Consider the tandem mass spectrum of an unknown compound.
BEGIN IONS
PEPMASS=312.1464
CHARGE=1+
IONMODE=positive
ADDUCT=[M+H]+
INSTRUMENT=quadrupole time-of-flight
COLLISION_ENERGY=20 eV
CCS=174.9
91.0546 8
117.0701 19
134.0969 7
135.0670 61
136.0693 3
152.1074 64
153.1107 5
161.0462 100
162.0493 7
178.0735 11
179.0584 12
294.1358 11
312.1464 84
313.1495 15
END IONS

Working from [M+H]+: M = 312.1464 - 1.0073 = 311.1391 Da.
The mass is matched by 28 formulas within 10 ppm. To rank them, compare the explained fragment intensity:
C13H18FN5O3 -0.8 ppm, 84%
C16H17N5O2 +2.9 ppm, 84%
C13H21N5O2S -7.9 ppm, 80%
Tie-break: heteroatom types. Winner C16H17N5O2 (+2.9 ppm, RDBE 11); runner-up C13H18FN5O3 needs more element kinds.
Identify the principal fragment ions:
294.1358 C16H16N5O+, loss of water (H2O)
178.0735 C7H8N5O+, loss of C9H10O
161.0462 C7H5N4O+, loss of C9H13NO
152.1074 C9H14NO+, loss of C7H4N4O
135.0670 C6H7N4+, loss of C10H11NO2
117.0701 C9H9+, loss of C7H9N5O2
91.0546 C7H7+, loss of C9H11N5O2; benzyl/tropylium
Substructures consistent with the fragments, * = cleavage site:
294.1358 *CC(Cc1ccccc1)NC(=O)Nc1nc2ccccn2n1
178.0735 *NC(=O)Nc1nc2ccccn2n1
161.0462 *C(=O)Nc1nc2ccccn2n1
152.1074 *NC(CO)Cc1ccccc1
Result: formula C16H17N5O2, SMILES O=C(Nc1nc2ccccn2n1)NC(CO)Cc1ccccc1
